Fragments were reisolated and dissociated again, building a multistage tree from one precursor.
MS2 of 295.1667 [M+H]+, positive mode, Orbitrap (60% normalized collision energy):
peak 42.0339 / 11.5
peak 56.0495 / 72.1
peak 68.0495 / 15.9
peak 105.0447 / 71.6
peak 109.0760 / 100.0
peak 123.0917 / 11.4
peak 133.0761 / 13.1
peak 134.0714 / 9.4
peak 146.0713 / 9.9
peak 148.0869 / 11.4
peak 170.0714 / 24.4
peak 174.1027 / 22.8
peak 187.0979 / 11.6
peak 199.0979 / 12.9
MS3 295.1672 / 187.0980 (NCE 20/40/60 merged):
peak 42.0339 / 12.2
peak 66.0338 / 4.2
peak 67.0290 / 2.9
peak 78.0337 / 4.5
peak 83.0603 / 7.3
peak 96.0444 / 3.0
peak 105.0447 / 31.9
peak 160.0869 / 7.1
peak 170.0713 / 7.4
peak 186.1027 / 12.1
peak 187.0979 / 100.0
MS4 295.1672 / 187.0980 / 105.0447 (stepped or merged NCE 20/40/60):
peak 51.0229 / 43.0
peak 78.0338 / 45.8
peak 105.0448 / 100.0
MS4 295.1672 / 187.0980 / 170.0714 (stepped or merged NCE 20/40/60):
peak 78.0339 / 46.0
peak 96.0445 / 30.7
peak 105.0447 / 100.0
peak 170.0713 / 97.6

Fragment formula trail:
C16H19N6+, minus C6H8N2 gives C10H11N4+, minus C4H6N2 gives C6H5N2+
C16H19N6+, minus C6H8N2 gives C10H11N4+, minus H3N gives C10H8N3+
{"formula": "C16H18N6", "smiles": "Cc1cc(Nc2c(C)nn(C)c2C)nc(-c2cccnc2)n1"}
